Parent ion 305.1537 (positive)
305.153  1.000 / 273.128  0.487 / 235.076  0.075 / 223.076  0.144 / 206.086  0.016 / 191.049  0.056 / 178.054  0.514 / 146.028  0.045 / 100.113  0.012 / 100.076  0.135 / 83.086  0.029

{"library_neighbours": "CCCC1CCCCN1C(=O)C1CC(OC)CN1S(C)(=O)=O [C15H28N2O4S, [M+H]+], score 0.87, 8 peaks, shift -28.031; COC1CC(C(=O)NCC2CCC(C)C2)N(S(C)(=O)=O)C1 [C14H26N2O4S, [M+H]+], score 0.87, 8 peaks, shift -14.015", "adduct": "[M+H]+", "formula": "C13H24N2O4S", "groups": "amide, methoxy, sulfonamide, pyrrolidine", "smiles": "COC1CC(C(=O)N2CCCC2(C)C)N(S(C)(=O)=O)C1", "instrument": "Bruker timsTOF Pro 2", "collision_energy": "20 eV", "ccs": "165.8"}
